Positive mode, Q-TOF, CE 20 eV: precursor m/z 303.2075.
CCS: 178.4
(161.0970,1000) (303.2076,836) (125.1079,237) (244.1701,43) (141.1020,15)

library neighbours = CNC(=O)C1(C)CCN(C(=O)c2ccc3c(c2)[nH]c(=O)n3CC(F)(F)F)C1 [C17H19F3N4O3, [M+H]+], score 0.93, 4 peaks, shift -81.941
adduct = [M+H]+
formula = C18H26N2O2
fragments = 244.1701 C16H22NO+; 161.0970 C11H13O+; 125.1079 C7H13N2+
groups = amide; benzene ring; pyrrolidine
smiles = CNC(=O)C1(C)CCN(C(=O)c2cccc(C(C)(C)C)c2)C1
name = 1-(3-tert-butylbenzoyl)-N,3-dimethylpyrrolidine-3-carboxamide
